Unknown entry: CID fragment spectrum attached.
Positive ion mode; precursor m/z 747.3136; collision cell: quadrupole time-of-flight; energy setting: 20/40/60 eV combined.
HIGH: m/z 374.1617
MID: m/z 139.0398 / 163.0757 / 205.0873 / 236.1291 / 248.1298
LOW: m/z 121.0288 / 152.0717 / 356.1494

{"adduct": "[2M+H]+", "neutral_mass": "373.1525", "formula": "C20H23NO6", "rdbe": "10", "smiles": "Cc1oc(CN(C)C(=O)CCc2ccc3c(c2)OCCCO3)cc1C(=O)O"}
